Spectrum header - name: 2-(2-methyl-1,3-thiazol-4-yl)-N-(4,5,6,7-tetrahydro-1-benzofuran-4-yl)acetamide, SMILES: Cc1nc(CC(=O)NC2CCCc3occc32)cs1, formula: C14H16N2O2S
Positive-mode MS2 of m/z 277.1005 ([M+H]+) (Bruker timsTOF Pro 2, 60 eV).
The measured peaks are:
70.996	51
77.040	999	C6H5+
79.055	116	C6H7+
81.034	24	C5H5O+
91.055	894	C7H7+
93.070	174	C7H9+
102.046	37	C8H6+
103.055	895	C8H7+
112.022	366	C5H6NS+
121.066	854	C8H9O+
CCS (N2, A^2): 167.7
